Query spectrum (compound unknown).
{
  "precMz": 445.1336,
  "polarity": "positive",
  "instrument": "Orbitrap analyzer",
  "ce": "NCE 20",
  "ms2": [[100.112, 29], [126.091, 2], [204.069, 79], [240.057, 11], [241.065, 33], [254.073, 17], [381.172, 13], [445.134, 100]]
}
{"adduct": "[M+H]+", "formula": "C23H25ClN2O3S", "groups": "amide; benzene ring; indole; piperidine; aryl chloride", "smiles": "CC1CCN(C(=O)CS(=O)(=O)c2cn(Cc3ccccc3Cl)c3ccccc23)CC1"}
